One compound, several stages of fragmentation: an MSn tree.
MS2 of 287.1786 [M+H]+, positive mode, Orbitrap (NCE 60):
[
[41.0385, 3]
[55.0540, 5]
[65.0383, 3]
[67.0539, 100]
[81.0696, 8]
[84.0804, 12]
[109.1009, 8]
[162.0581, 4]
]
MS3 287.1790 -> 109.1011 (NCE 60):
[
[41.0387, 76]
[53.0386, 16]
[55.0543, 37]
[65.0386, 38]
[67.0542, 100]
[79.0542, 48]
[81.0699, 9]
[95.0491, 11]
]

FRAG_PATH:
C14H27N2O2S+ -(C6H14N2O2S)-> C8H13+
So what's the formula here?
C14H26N2O2S
Molecular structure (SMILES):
CS(=O)(=O)N1CCCC(NC2CCC23CCCC3)C1
